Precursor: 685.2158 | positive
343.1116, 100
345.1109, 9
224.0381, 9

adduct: [2M+H]+
neutral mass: 342.1038
formula: C18H18N2O3S
fragments: 224.0381 C10H10NO3S+
smiles: O=C(c1ccc(N2CCCS2(=O)=O)cc1)N1CCc2ccccc21
instrument: Bruker timsTOF Pro 2
collision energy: 40 eV
ccs: 250.9
